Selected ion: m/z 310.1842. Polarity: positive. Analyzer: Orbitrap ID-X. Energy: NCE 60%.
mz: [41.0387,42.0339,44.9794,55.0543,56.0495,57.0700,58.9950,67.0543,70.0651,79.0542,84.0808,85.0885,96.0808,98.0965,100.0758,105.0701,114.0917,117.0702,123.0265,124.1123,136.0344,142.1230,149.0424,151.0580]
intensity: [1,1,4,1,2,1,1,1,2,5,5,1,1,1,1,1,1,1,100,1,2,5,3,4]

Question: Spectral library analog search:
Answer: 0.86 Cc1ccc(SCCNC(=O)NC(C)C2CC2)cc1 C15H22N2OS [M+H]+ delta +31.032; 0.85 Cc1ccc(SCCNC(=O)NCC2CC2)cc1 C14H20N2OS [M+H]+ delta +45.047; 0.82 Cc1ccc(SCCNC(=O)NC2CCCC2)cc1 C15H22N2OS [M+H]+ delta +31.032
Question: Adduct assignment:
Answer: [M+H]+
Question: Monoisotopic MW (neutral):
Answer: 309.1763
Question: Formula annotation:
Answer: C17H27NO2S
Question: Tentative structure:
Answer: Cc1ccc(SCCOCCN2CC(C)OC(C)C2)cc1
Question: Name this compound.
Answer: 2-(2,6-dimethyl-4-morpholinyl)ethyl 2-[(4-methylphenyl)sulfanyl]ethyl ether
